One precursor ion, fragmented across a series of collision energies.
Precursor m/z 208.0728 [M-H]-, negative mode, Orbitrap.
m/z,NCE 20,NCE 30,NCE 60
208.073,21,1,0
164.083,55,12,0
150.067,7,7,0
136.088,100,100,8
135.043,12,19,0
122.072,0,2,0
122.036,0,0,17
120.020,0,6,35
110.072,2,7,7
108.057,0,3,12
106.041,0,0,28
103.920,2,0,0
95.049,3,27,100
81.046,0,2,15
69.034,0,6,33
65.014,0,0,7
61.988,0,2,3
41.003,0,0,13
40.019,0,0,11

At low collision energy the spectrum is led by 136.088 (C7H10N3-); at high energy, 95.049 (C4H5N3-) takes over.
formula	C9H11N3O3
smiles	Cc1cc2n(n1)CCC(=O)N2CC(=O)O
